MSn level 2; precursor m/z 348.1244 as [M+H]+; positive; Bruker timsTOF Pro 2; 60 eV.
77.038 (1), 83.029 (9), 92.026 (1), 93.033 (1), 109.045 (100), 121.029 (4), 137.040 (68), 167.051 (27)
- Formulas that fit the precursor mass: C18H18FNO5 (+0.6 ppm), C9H20F3N7S2 (-0.7 ppm), C9H23FN5O4PS (-6.1 ppm), C12H27Cl2N3O2S (-8.6 ppm); 76 CHNOPSFCl formulas within 10 ppm
- Empirical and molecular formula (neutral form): C18H18FNO5
- Do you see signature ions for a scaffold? 109.045 = fluorobenzyl
- Structural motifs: ester; amide; alcohol; methoxy; benzene ring; aryl fluoride
- Report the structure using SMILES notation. COC(=O)c1cc(F)ccc1COc1ccc(C(=O)NCCO)cc1
